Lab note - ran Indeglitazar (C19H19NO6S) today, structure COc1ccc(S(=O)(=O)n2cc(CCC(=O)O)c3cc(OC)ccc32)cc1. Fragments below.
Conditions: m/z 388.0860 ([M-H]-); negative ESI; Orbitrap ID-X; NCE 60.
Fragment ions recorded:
63.962: 932 O2S- / 79.957: 24 O3S-
92.027: 174 C6H4O- / 93.034: 130 C6H5O-
95.014: 25 / 107.050: 29 C7H7O-
108.022: 685 / 123.045: 28
155.989: 212 C6H4O3S- / 157.053: 925
171.012: 999 C7H7O3S- / 172.077: 65 C11H10NO-
